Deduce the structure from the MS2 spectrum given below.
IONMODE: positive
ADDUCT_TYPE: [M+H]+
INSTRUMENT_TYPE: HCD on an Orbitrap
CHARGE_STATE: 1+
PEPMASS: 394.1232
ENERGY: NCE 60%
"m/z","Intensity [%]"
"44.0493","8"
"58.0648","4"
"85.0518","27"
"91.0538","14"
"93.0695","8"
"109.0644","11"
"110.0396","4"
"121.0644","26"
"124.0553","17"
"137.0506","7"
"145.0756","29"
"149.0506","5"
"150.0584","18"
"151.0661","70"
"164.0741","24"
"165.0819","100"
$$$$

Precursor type [M+H]+; M(neutral) = 394.1232 - 1.0073 = 393.1159 Da.
formula_candidates=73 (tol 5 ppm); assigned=C18H20FN3O4S; error=+0.2 ppm; rdbe=10
Diagnostic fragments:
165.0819 C9H10FN2+, loss of C9H11NO4S
151.0661 C8H8FN2+, loss of C10H13NO4S
145.0756 C9H9N2+, loss of C9H12FNO4S
124.0553 C7H7FN+, loss of C11H14N2O4S
121.0644 C8H9O+, loss of C10H12FN3O3S
109.0644 C7H9O+, loss of C11H12FN3O3S
93.0695 C7H9+, loss of C11H12FN3O4S
91.0538 C7H7+, loss of C11H14FN3O4S
85.0518 C4H7NO+, loss of C14H14FN2O3S
Verdict: Cc1cccc(OCC(=O)NCCN2c3cc(F)ccc3N(C)S2(=O)=O)c1 (formula C18H20FN3O4S).
